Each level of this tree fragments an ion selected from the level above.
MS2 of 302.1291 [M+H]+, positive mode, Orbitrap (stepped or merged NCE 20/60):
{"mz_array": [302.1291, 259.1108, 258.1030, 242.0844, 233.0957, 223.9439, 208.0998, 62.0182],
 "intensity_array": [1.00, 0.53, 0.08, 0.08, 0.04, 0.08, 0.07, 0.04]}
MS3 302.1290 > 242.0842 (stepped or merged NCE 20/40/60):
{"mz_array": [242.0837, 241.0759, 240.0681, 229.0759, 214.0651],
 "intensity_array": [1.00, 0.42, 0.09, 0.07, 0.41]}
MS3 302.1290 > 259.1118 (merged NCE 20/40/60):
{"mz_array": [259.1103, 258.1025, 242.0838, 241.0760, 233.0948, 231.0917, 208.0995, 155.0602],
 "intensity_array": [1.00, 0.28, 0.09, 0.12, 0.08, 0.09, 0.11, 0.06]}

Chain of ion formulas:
C19H16N3O+ -(C2H6NO)-> C17H10N2+
formula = C19H15N3O
smiles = COc1cccc(-c2cc(-c3ccccc3)nc(N)c2C#N)c1
name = 2-amino-4-(3-methoxyphenyl)-6-phenylnicotinonitrile
